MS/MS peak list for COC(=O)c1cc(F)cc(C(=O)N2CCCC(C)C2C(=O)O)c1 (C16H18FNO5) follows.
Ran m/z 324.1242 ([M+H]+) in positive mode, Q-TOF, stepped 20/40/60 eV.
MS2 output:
# Major (>30%)
278.1197; 181.0306; 153.0353; 138.0117
# Moderate (5-30%)
137.0040; 121.0090; 98.0971; 93.0139
# Minor (<5%)
324.1252; 306.1144; 110.0167; 95.0296
CCS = 174.2
